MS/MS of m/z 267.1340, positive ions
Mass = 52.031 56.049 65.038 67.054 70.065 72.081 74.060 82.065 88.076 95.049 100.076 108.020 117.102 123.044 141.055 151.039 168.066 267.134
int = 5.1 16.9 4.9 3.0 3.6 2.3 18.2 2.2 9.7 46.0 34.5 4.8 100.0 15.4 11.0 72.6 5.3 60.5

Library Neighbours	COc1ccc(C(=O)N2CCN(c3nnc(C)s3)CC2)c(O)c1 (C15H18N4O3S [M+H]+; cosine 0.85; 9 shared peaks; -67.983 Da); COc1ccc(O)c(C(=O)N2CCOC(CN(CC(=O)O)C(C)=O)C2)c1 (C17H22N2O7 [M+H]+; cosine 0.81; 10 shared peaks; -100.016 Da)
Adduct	[M+H]+
Neutral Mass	266.1267
Formula	C13H18N2O4
Rdbe	6
Smiles	COc1ccc(O)c(C(=O)NCC2CNCCO2)c1
Name	2-hydroxy-5-methoxy-N-[(morpholin-2-yl)methyl]benzamide
Instrument	Orbitrap ID-X, MSn scans merged into one pseudo-MS2
Collision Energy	NCE 20/30/40/60 merged
